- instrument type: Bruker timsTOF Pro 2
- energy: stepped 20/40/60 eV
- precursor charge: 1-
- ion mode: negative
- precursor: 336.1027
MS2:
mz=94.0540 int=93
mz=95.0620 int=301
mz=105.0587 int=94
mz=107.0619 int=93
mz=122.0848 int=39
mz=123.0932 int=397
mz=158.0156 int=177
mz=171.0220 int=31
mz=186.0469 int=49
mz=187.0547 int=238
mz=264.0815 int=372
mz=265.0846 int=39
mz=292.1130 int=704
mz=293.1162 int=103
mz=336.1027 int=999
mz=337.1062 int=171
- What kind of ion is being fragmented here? [M-H]-
- What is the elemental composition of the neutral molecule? C15H19N3O4S
- Tentative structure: CCn1nc(C)c(S(=O)(=O)Nc2ccc(C)c(C(=O)O)c2)c1C
